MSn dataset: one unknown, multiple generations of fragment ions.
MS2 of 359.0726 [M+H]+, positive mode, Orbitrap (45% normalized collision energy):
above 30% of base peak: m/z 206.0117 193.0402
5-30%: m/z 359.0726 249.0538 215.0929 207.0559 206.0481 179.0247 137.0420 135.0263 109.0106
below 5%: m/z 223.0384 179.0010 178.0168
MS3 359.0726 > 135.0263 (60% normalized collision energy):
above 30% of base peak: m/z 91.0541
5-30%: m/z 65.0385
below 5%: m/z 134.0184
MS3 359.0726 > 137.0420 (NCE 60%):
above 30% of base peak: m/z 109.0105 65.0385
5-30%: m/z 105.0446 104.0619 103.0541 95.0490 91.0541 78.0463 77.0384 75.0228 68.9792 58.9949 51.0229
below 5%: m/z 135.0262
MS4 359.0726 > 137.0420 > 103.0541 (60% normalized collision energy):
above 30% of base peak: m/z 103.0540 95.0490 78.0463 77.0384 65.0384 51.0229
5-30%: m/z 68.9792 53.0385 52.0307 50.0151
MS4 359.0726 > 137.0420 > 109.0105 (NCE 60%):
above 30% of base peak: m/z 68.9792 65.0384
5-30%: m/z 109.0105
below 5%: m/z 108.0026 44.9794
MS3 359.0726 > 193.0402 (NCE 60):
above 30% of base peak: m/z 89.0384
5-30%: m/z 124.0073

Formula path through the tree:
C17H16ClN4OS+ -(C9H9ClN4O)-> C8H7S+
C17H16ClN4OS+ -(C9H7ClN4O)-> C8H9S+ -(H2S)-> C8H7+
C17H16ClN4OS+ -(C9H7ClN4O)-> C8H9S+ -(C2H4)-> C6H5S+
- Which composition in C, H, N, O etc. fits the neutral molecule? C17H15ClN4OS
- Any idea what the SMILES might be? O=C(NCCSc1ccccc1)c1cc(-n2cnnc2)ccc1Cl
